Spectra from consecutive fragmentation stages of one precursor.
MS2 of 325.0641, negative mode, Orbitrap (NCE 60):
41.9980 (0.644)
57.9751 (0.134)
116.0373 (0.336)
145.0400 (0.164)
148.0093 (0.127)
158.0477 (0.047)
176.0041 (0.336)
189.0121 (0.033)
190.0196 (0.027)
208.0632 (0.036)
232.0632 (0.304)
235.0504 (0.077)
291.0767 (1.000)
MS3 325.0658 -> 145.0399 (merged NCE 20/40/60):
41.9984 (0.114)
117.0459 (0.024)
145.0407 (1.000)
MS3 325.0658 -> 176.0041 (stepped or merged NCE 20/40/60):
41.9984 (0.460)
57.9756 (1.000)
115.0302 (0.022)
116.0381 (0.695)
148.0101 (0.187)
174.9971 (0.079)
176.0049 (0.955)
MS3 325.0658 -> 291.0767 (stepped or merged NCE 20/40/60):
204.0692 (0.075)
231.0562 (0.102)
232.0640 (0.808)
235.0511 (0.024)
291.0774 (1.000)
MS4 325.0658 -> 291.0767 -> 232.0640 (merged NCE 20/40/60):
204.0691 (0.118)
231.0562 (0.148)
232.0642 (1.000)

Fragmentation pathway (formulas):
C17H13N2O3S- -(C9H8O2S)-> C8H5N2O-
C17H13N2O3S- -(C9H9O2)-> C8H4N2OS-
C17H13N2O3S- -(H2S)-> C17H11N2O3-
ADDUCT: [M-H]-
FORMULA: C17H14N2O3S
SMILES: COC(=O)c1ccc(CSc2nc(=O)c3ccccc3[nH]2)cc1
